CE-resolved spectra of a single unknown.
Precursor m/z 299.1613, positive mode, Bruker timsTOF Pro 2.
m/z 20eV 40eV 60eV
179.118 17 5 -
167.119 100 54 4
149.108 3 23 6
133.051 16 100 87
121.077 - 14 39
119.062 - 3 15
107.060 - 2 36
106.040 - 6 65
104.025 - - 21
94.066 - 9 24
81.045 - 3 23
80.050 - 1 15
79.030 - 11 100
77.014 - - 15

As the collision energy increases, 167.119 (C9H15N2O+) gives way to 79.030 (C4H3N2+) as the dominant ion.
Adduct: [M+H]+
Fragments: 179.118 C10H15N2O+, 167.119 C9H15N2O+, 149.108 C9H13N2+, 133.051 C6H5N4+, 121.077 C7H9N2+, 119.062 C7H7N2+, 107.060 C6H7N2+, 106.040 C5H4N3+
Formula: C15H18N6O
Smiles: CCn1cc(C2OCCC2CNc2nccnc2C#N)cn1
Name: rac-3-({[(2R,3S)-2-(1-ethyl-1H-pyrazol-4-yl)oxolan-3-yl]methyl}amino)pyrazine-2-carbonitrile
